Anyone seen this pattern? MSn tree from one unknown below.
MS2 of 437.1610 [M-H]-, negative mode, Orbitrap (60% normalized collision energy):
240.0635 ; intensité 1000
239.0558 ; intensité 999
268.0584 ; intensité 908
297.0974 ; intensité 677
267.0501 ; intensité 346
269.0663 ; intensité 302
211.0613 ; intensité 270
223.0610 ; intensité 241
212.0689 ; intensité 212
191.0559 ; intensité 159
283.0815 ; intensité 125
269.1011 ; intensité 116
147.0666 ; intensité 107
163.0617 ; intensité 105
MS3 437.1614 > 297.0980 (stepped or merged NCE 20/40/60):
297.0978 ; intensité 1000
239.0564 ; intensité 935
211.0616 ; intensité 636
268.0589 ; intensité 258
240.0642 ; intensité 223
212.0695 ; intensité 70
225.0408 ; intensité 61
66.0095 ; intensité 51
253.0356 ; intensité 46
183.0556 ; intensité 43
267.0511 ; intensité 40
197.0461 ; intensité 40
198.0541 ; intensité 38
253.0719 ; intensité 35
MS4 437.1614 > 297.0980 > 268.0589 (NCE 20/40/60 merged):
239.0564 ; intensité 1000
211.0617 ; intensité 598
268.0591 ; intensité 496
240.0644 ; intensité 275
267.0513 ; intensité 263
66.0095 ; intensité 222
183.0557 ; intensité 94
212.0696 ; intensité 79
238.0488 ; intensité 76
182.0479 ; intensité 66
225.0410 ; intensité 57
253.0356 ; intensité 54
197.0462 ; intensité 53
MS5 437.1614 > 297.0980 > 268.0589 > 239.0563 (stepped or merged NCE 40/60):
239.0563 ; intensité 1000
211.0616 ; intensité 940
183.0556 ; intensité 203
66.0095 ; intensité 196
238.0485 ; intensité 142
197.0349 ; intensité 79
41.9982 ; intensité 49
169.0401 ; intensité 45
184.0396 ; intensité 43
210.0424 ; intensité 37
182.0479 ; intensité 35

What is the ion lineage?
C23H22FN4O4- -(C8H9FO)-> C15H13N4O3- -(C2H5)-> C13H8N4O3- -(CHO)-> C12H7N4O2-
formula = C23H23FN4O4
smiles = CCOc1cc(C2C(C(=O)OC)=C(C)Nc3ncnn32)ccc1OCc1ccccc1F
